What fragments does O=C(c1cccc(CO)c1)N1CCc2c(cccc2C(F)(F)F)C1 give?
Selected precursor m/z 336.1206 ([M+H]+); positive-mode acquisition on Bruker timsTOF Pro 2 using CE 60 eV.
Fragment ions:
77.0396=139, 89.0392=999, 107.0497=111 "C7H7O+", 135.0458=201 "C8H7O2+", 145.0454=136
160.0565=110, 164.0437=135 "C10H6F2+", 165.0511=340 "C10H7F2+"
